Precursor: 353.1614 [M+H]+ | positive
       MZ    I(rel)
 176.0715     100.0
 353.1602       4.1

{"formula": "C19H20N4O3", "rdbe": "12", "smiles": "CC(=O)Nc1ccc(C)c(C(=O)Nc2[nH]nc(-c3ccc(C)o3)c2C)c1", "instrument": "Bruker timsTOF Pro 2", "collision_energy": "20 eV", "ccs": "181.1"}
